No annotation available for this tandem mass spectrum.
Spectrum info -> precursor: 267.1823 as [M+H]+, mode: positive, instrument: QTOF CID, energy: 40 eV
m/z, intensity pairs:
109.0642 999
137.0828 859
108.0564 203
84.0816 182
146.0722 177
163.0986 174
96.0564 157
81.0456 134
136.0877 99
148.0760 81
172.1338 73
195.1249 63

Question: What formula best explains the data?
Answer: C13H22N4O2
Question: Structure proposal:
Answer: COCC1CN(Cc2nccc(N)n2)CC(C)(C)O1
